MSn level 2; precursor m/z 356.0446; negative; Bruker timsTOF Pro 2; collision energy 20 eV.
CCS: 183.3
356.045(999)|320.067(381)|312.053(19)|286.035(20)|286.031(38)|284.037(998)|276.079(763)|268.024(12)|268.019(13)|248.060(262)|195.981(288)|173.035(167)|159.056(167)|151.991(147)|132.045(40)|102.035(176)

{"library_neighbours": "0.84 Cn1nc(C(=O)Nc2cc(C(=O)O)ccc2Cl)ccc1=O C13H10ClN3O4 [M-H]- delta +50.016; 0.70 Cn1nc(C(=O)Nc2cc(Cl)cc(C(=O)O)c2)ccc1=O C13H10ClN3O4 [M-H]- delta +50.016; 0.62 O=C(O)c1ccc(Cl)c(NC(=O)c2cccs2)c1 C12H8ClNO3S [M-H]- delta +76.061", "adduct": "[M-H]-", "neutral_mass": "357.0516", "formula": "C17H12ClN3O4", "fragments": "320.067 C17H10N3O4-, 276.079 C16H10N3O2-, 195.981 C8H3ClNO3-, 173.035 C9H5N2O2-, 159.056 C9H7N2O-", "neutral_losses": "ClH (hydrogen chloride) to 320.067", "groups": "carboxylic acid, amide, benzene ring, aryl chloride", "smiles": "Cn1nc(C(=O)Nc2cc(C(=O)O)ccc2Cl)c2ccccc2c1=O"}
